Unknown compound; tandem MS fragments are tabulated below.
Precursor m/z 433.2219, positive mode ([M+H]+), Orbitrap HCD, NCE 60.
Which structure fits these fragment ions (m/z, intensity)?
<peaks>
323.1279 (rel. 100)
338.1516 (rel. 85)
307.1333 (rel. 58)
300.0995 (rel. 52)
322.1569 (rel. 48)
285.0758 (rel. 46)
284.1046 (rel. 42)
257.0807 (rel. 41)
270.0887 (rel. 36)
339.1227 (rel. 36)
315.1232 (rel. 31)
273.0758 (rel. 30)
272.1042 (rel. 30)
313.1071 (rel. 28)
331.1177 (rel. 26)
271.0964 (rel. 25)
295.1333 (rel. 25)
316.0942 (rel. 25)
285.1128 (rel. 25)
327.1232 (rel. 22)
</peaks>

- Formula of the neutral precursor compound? C24H32O7
- Predicted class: Phenylpropanoids and polyketides > Tannins > Hydrolyzable tannins
- Structure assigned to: Schisandrin
- What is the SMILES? O(C)c1c(OC)c(OC)cc2c1-c1c(cc(OC)c(OC)c1OC)CC(C)(O)C(C)C2
- Best-documented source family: Schisandraceae
